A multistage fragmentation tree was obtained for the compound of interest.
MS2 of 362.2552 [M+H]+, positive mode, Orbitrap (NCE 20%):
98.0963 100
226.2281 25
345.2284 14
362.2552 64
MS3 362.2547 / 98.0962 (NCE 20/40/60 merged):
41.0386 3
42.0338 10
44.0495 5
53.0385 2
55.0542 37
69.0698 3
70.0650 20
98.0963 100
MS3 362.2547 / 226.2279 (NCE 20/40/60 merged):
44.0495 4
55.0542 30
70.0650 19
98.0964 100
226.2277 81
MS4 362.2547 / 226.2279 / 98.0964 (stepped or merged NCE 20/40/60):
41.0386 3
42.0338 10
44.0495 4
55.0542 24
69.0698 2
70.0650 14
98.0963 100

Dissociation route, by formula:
C19H32N5O2+, minus C13H20N4O2 gives C6H12N+
C19H32N5O2+, minus C6H4N2O2 gives C13H28N3+, minus C7H16N2 gives C6H12N+
Formula	C19H31N5O2
Smiles	C1CC(N2CCC(CCNC(=O)c3ccc(C(N)=O)[nH]3)CC2)CCN1C
